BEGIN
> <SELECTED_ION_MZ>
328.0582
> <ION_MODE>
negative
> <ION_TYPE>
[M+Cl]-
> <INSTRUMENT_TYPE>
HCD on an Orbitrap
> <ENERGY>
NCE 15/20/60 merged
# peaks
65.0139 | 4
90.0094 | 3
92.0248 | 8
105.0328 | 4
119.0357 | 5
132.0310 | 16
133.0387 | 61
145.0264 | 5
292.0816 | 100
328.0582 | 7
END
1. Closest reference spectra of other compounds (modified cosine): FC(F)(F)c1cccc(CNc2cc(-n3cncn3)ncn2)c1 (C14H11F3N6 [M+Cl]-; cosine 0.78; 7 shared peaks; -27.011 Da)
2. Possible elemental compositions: C13H10F3N5 (-0.1 ppm), C8H16N5O5P (-0.4 ppm), C10H17ClFN5S (+3.7 ppm), C12H14F3NO4 (+4.5 ppm), C18H15NOS (+4.7 ppm); 15 CHNOPSFCl formulas within 5 ppm
3. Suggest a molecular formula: C13H10F3N5
4. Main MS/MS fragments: 292.0816 C13H9F3N5-, 145.0264 C7H4F3-, 133.0387 C5H3N5-, 132.0310 C5H2N5-, 119.0357 C5H3N4-
5. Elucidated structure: FC(F)(F)c1cccc(CNc2ncnc3[nH]ncc23)c1
